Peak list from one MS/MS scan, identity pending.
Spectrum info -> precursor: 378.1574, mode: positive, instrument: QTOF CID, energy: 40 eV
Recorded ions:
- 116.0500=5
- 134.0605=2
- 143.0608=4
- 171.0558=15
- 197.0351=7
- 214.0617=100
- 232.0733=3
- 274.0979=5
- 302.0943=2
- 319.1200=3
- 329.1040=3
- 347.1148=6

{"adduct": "[M+H]+", "neutral_mass": "377.1488", "precursor_ion": "C20H20N5O3+", "fragments": "347.1148 C19H15N4O3+, 274.0979 C17H12N3O+, 214.0617 C11H8N3O2+, 197.0351 C11H5N2O2+, 171.0558 C10H7N2O+", "neutral_losses": "CH5N (methylamine) to 347.1148", "formula": "C20H19N5O3", "rdbe": "14", "groups": "amide; benzene ring; pyrazole", "smiles": "CNC(=O)c1ccc(C)c(NC(=O)c2cc(C(N)=O)n(-c3ccccc3)n2)c1", "name": "N3-[2-methyl-5-(methylcarbamoyl)phenyl]-1-phenyl-1H-pyrazole-3,5-dicarboxamide"}
